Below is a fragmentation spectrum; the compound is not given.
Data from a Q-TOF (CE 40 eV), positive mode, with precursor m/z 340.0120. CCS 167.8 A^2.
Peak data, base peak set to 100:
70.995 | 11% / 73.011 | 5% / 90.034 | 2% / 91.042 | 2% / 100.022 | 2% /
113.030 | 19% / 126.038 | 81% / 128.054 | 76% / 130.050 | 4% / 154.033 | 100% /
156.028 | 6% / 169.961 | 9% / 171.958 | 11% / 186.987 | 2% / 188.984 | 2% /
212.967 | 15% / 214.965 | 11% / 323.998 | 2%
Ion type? [M+H]+
Which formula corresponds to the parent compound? C13H14BrN3OS
Predicted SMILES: CCc1nc(C)c(C(=O)Nc2ncc(C)cc2Br)s1
